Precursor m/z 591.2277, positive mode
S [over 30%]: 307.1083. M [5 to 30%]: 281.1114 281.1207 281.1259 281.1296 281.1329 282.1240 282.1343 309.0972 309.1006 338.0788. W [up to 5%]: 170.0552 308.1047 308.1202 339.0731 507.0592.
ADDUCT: [2M+Na]+
FORMULA: C13H20N2O3S
INSTRUMENT: Bruker timsTOF Pro 2
COLLISION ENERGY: 20 eV
CCS: 237.2
